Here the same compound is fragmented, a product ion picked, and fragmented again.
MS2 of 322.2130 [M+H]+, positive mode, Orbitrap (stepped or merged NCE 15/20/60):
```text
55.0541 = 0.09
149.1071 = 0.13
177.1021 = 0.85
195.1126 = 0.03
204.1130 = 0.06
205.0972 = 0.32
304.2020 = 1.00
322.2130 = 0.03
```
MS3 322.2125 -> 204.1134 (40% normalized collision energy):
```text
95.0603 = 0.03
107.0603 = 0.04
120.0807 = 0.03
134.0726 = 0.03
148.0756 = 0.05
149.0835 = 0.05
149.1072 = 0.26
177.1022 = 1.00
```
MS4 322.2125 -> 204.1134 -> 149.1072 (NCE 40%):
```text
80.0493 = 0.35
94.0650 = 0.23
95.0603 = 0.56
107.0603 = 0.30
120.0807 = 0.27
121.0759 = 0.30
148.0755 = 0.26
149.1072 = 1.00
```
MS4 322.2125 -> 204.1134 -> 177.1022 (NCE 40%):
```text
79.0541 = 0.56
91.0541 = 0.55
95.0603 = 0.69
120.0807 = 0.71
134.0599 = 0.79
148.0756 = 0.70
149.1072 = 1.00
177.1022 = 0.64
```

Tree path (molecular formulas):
C17H28N3O3+ -(C6H14O2)-> C11H14N3O+ -(C2HNO)-> C9H13N2+
C17H28N3O3+ -(C6H14O2)-> C11H14N3O+ -(CHN)-> C10H13N2O+
formula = C17H27N3O3
smiles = CCC(C)C(CO)NC(=O)Cn1nc2c(cc1=O)CCCCC2
